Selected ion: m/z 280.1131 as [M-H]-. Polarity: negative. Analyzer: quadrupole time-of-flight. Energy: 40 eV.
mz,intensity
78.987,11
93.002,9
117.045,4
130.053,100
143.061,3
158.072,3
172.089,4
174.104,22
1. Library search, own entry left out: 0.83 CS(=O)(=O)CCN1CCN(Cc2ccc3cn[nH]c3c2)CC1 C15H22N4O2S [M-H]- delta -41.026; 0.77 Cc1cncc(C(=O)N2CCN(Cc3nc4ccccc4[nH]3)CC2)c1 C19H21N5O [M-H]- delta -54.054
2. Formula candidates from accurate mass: C13H19N3O2S (+2.1 ppm), C8H14F3N7O (-2.9 ppm), C10H18ClF2N5 (-5.3 ppm), C10H17F2N3O4 (+5.9 ppm); 21 CHNOPSFCl formulas within 10 ppm
3. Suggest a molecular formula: C13H19N3O2S
4. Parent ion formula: C13H18N3O2S-
5. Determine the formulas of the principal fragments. 174.104 C10H12N3-, 172.089 C10H10N3-, 158.072 C9H8N3-, 130.053 C8H6N2-, 117.045 C7H5N2-, 93.002 C2H5O2S-, 78.987 CH3O2S-
6. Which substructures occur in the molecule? sulfone, tertiary amine, benzene ring, pyrazole
7. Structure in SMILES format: CCN(CCS(C)(=O)=O)Cc1ccc2cn[nH]c2c1
